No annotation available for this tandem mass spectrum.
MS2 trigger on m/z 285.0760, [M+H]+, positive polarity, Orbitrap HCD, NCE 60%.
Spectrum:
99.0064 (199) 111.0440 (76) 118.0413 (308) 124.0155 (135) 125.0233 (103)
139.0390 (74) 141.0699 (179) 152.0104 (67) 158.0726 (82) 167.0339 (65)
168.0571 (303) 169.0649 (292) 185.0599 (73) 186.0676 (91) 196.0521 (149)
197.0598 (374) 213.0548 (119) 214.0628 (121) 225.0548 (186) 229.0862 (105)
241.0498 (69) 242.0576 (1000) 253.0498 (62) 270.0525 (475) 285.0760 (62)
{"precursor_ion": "C16H13O5+", "formula": "C16H12O5", "np_class": "Shikimates and Phenylpropanoids; Isoflavonoids; Isoflavones", "smiles": "COc1cc2c(=O)c(-c3ccc(O)cc3)coc2cc1O", "name": "Glycitein"}
